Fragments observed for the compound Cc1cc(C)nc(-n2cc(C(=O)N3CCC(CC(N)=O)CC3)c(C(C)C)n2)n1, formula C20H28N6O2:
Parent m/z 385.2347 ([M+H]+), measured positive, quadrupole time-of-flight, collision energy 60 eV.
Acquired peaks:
mz,intensity
107.0608,100
215.1299,81
243.1246,56
175.0996,55
172.0985,43
188.1190,22
82.0654,20
147.0920,20
146.0840,20
198.1029,18
174.1034,17
174.0668,17
Ion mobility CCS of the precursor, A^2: 199.4
